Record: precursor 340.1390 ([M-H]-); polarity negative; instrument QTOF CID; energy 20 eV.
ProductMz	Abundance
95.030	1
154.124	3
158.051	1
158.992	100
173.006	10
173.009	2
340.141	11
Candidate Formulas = C17H24FNO3S (+0.5 ppm), C13H26ClFN3O2P (+8.1 ppm), C10H25ClN7O2P (-9.7 ppm); 43 CHNOPSFCl formulas within 10 ppm
Formula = C17H24FNO3S
Precursor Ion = C17H23FNO3S-
Groups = amide; sulfone; benzene ring; aryl fluoride
Smiles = CC1(C)CCC(C(=O)NCCS(=O)(=O)c2ccc(F)cc2)CC1
